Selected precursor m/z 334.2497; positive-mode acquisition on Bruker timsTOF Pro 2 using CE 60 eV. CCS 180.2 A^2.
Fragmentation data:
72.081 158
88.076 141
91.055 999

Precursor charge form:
[M+H]+
Enter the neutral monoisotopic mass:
333.2416
What's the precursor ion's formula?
C19H32N3O2+
Main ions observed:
91.055 C7H7+; 88.076 C4H10NO+; 72.081 C4H10N+
Interpret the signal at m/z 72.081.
C4H10N+
Structurally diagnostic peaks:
91.055 = benzyl/tropylium
Molecular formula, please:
C19H31N3O2
Inferred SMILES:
CC(CCc1ccccc1)NC(=O)NCC(C)(C)N1CCOCC1
Known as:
1-[2-methyl-2-(morpholin-4-yl)propyl]-3-(4-phenylbutan-2-yl)urea
